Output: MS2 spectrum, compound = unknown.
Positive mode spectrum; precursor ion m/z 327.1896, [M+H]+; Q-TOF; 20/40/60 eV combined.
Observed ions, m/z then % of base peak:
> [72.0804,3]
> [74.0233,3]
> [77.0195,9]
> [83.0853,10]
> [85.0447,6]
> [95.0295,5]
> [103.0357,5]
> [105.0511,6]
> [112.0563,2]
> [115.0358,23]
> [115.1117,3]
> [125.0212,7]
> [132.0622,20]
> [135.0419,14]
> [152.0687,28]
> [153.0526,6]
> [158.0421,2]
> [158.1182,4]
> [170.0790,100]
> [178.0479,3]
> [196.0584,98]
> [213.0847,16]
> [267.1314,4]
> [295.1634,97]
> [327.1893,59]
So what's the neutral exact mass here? 326.1817
Which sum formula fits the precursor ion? C14H26F3N2O3+
Fragmentation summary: 295.1634 C13H22F3N2O2+, 196.0584 C7H9F3NO2+, 170.0790 C6H11F3NO+
Calculated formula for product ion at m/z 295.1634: C13H22F3N2O2+
Which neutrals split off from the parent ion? CH4O (methanol) to 295.1634
Which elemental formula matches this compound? C14H25F3N2O3
Calc. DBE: 2
Q: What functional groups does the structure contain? alcohol; methoxy; urea; piperidine; trifluoromethyl
Any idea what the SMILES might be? FC(F)(F)C1(O)CCN(C(=O)NC(CCOC)C(C)C)CC1
Name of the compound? 4-hydroxy-N-(1-methoxy-4-methylpentan-3-yl)-4-(trifluoromethyl)piperidine-1-carboxamide
